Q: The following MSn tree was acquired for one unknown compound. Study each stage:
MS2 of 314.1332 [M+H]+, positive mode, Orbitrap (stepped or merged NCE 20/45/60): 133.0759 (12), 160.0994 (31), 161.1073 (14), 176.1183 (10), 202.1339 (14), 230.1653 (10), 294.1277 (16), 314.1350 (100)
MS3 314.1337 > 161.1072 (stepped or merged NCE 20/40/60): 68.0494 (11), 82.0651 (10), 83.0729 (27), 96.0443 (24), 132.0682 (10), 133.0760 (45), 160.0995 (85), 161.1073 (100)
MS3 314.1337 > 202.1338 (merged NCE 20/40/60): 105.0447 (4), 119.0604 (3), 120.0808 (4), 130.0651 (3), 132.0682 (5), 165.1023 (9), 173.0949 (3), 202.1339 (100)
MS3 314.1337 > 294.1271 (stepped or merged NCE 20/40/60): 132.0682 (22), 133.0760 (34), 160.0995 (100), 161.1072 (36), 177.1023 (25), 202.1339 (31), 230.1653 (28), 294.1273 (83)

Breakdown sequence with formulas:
C14H21FN3O2S+ -(C4H8FNO2S)-> C10H13N2+
C14H21FN3O2S+ -(FH)-> C14H20N3O2S+
Question: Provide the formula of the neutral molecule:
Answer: C14H20FN3O2S
Question: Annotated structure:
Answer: O=S(=O)(c1ccnc(N2CCCC(F)C2)c1)N1CCCC1
